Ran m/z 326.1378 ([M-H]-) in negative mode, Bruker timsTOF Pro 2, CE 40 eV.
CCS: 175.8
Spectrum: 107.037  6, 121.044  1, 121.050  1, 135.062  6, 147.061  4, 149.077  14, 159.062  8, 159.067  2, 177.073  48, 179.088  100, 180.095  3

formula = C17H20F3NO2
groups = amide, benzene ring, aryl fluoride
smiles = O=C(NCC1(c2cccc(F)c2)CCOCC1)C1CC1C(F)F
name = (1S,2S)-2-(difluoromethyl)-N-{[4-(3-fluorophenyl)oxan-4-yl]methyl}cyclopropane-1-carboxamide
